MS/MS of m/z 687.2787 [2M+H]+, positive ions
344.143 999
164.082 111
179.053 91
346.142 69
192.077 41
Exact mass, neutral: 343.1354. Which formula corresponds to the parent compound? C18H21N3O2S. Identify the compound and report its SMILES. CC1CCc2sc(C(=O)N3CCc4nn(C)c(=O)cc4C3)cc2C1. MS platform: Bruker timsTOF Pro 2. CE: 20/40/60 eV combined. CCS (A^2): 257.9.
